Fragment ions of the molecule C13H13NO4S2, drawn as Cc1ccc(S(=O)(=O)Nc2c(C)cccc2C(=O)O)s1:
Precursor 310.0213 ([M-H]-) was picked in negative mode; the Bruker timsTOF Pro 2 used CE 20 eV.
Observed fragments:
DOMINANT (>30%):
266.0317 [C12H12NO2S2-], 310.0217 [C13H12NO4S2-]
INTERMEDIATE (5-30%):
97.0123 [C5H5S-], 149.0489 [C8H7NO2-], 160.9739 [C5H5O2S2-], 202.0695
MINOR (<5%):
168.0816
Ion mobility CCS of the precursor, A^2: 161.4
